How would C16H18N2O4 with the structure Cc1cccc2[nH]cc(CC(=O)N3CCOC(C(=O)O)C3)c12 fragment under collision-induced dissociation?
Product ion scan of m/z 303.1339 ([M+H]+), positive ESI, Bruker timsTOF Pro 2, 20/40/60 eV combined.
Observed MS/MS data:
144.081: 100 C10H10N+ / 303.134: 20 C16H19N2O4+ / 143.073: 8 C10H9N+ / 132.066: 7 C5H10NO3+ / 115.055: 3 C9H7+ / 86.061: 3 C4H8NO+ / 172.076: 3 C11H10NO+ / 117.070: 2 / 142.066: 2 C10H8N+
CCS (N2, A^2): 166.3
